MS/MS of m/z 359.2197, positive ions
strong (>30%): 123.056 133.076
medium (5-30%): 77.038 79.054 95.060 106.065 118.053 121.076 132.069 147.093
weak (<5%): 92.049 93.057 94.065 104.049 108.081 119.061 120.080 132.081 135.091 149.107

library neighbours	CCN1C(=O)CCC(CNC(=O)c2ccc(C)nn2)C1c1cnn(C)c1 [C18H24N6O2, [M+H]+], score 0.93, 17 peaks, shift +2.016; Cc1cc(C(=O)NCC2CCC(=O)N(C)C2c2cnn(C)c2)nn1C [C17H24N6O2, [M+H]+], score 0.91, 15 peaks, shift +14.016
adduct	[M+H]+
neutral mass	358.2117
candidate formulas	C18H26N6O2 (+2.0 ppm), C26H27F (+7.7 ppm), C17H33F3O2S (-8.1 ppm); 41 CHNOPSFCl formulas within 10 ppm
formula	C18H26N6O2
groups	amide; lactam; pyrazole
smiles	CCN1C(=O)CCC(CNC(=O)c2cc(C)n(C)n2)C1c1cnn(C)c1
instrument	Bruker timsTOF Pro 2
collision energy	60 eV
ccs	192.5
